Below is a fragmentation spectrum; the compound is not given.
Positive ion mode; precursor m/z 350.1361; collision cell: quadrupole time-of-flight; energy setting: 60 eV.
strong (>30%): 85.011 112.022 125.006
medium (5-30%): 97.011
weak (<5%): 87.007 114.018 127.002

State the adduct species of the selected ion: [M+H]+
Uncharged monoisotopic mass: 349.1283
Determine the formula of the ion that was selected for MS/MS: C17H24N3OS2+
Fragment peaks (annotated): 112.022 C5H6NS+, 97.011 C5H5S+, 85.011 C4H5S+
The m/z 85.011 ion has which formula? C4H5S+
Neutral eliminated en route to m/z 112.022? C12H18N2OS
Provide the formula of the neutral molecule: C17H23N3OS2
Double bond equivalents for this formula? 8
Notes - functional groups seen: amide; tertiary amine; pyrrolidine; thiophene; thiazole
Proposed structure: Cc1ccsc1C(=O)N1CCC(CN(C)Cc2scnc2C)C1
Name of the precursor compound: methyl[(4-methyl-1,3-thiazol-5-yl)methyl]{[1-(3-methylthiophene-2-carbonyl)pyrrolidin-3-yl]methyl}amine
